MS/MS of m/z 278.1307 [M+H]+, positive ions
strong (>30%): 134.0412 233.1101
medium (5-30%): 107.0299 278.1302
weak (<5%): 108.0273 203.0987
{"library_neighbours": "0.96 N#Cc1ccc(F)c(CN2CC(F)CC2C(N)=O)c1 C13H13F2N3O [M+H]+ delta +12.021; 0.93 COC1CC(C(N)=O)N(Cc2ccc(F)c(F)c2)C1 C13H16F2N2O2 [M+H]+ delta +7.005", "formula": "C14H16FN3O2", "fragments": "233.1101 C13H14FN2O+, 134.0412 C8H5FN+, 107.0299 C7H4F+", "neutral_losses": "CH3NO (formamide (or NH3 + CO)) to 233.1101", "smiles": "CC1OCCN(Cc2ccc(C#N)c(F)c2)C1C(N)=O", "name": "(2R,3S)-4-[(4-cyano-3-fluorophenyl)methyl]-2-methylmorpholine-3-carboxamide", "instrument": "Bruker timsTOF Pro 2", "collision_energy": "stepped 20/40/60 eV", "ccs": "165.4"}
